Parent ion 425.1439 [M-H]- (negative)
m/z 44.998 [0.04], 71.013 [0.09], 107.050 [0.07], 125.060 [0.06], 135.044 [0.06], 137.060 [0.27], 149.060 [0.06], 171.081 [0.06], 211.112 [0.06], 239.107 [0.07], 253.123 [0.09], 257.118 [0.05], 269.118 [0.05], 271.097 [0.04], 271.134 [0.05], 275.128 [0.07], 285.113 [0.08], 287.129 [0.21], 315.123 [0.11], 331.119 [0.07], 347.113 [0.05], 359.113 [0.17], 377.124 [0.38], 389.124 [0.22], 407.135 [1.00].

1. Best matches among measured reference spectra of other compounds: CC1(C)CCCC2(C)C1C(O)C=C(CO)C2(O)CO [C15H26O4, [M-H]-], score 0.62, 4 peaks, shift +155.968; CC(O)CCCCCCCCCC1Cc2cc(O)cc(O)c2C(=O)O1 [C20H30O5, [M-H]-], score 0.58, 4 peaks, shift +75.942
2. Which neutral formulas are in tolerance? C20H26O10 (-3.3 ppm), C20H17F3N8 (-3.9 ppm), C24H27ClN2OS (-4.9 ppm); 107 CHNOPSFCl formulas within 5 ppm
3. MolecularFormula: C20H26O10
4. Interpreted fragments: 407.135 C20H23O9-; 389.124 C20H21O8-; 377.124 C19H21O8-; 287.129 C17H19O4-; 137.060 C8H9O2-
5. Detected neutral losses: H2O (water) to 407.135; H4O2 (two waters) to 389.124
6. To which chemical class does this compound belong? Prenol lipids
7. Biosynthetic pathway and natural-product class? Terpenoids > Triterpenoids
8. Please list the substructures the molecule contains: lactone; ketone; alcohol
9. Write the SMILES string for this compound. CC1=CC(=O)C(O)C2(C)C1CC1OC(=O)C(O)C3(O)C4(CO)OCC13C2C(O)C4O
10. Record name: yadanziolide A
11. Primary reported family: Simaroubaceae
12. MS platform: Orbitrap ID-X, MSn scans merged into one pseudo-MS2
13. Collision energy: stepped or merged NCE 15/20/40/60
